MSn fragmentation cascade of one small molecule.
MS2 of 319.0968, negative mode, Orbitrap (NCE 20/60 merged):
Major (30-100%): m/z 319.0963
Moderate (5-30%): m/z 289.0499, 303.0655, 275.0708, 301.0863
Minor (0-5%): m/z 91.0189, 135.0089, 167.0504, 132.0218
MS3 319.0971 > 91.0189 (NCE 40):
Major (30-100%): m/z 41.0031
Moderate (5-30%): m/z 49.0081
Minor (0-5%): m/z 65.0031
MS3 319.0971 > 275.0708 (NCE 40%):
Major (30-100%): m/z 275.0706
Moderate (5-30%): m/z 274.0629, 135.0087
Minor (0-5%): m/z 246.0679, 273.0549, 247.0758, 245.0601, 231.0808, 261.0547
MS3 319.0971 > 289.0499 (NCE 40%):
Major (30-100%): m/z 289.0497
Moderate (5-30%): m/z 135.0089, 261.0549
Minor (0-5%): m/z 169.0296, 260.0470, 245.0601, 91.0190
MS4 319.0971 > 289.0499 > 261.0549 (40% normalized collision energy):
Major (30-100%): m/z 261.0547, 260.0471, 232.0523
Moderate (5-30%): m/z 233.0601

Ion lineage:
C20H15O4- -(C14H12O3)-> C6H3O-
C20H15O4- -(C2H4O)-> C18H11O3-
C20H15O4- -(C2H6)-> C18H9O4- -(CO)-> C17H9O3-
Which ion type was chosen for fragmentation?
[M-H]-
What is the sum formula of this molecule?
C20H16O4
State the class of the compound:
Isoflavonoids / Pyranoisoflavonoids
Annotated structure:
CC1(C)C=Cc2cc(-c3coc4cc(O)ccc4c3=O)ccc2O1
Record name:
Corylin
Best-documented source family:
Fabaceae
